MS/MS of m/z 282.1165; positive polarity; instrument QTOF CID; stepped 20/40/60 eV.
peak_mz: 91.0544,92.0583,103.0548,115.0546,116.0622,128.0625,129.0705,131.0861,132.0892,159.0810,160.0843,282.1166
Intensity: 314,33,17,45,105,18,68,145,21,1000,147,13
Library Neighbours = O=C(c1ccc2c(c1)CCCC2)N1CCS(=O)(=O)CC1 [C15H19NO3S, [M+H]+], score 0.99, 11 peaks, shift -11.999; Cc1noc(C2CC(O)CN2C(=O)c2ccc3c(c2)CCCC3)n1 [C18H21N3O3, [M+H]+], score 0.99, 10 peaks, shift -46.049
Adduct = [M+H]+
Candidate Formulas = C14H17ClFN3 (-1.0 ppm), C14H19NO3S (+2.3 ppm), C8H20N5O2PS (+6.0 ppm); 19 CHNOPSFCl formulas within 10 ppm
Formula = C14H19NO3S
Precursor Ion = C14H20NO3S+
Fragments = 159.0810 C11H11O+, 131.0861 C10H11+, 91.0544 C7H7+
Groups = amide; sulfone; benzene ring
Smiles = CS(=O)(=O)CCNC(=O)c1ccc2c(c1)CCCC2
